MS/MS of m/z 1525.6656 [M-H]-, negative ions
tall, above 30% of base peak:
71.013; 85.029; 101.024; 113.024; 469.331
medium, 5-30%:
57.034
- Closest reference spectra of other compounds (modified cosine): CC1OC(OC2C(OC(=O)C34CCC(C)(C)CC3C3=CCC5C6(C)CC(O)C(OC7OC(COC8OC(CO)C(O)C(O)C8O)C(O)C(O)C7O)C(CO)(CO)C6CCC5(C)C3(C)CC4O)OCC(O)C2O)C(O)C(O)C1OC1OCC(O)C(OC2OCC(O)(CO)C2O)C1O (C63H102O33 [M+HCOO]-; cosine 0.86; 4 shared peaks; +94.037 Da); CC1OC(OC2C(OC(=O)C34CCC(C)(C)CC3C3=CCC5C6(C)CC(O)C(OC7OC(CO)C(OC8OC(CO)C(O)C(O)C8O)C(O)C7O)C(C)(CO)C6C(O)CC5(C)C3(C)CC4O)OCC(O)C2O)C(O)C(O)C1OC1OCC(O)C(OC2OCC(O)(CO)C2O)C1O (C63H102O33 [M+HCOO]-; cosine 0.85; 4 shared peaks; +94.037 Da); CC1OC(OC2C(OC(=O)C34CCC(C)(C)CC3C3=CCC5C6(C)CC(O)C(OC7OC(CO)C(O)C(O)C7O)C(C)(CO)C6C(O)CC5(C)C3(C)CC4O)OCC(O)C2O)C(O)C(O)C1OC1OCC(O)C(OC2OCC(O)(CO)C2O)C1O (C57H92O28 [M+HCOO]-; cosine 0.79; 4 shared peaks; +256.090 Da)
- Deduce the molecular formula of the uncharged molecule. C70H110O36
- Which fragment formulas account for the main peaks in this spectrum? 113.024 C5H5O3-; 101.024 C4H5O3-; 85.029 C4H5O2-; 71.013 C3H3O2-; 57.034 C3H5O-
- Rings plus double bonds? 16
- Which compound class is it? Terpene glycosides
- Assigned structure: CC1OC(OC2C(O)C(OC(=O)C34CCC(C)(C)CC3C3=CCC5C6(C)CCC(OC7OC(C(=O)O)C(O)C(OC8OCC(O)C(O)C8O)C7OC7OC(CO)C(O)C(O)C7O)C(C)(C=O)C6CCC5(C)C3(C)CC4O)OC(C)C2OC2OC(C)C(OC3OCC(O)C(O)C3O)C(O)C2O)C(O)C(O)C1O
- MS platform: Orbitrap ID-X, MSn scans merged into one pseudo-MS2
- Collision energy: stepped or merged NCE 20/40/45/60
